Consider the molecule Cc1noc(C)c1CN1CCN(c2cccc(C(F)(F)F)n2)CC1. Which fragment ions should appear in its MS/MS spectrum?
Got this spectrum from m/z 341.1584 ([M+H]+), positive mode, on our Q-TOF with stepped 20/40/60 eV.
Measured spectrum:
68.0505 | 24
110.0606 | 100
169.0577 | 2
189.0639 | 12
230.0906 | 13
232.1062 | 24
341.1589 | 14
CCS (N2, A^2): 176.0
